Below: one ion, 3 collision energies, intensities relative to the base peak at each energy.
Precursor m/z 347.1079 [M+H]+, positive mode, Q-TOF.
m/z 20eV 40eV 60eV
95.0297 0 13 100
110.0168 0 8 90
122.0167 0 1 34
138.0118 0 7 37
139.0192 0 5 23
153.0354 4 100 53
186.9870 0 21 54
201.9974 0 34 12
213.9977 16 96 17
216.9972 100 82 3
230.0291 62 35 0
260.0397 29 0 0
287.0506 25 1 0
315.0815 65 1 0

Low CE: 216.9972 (C8H6FO4S+) most intense. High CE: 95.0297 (C6H4F+) most intense.
1. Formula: C14H19FN2O5S
2. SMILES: CCNC(=O)CN(CC)S(=O)(=O)c1cc(F)ccc1C(=O)OC
3. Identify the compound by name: methyl 2-{ethyl[(ethylcarbamoyl)methyl]sulfamoyl}-4-fluorobenzoate
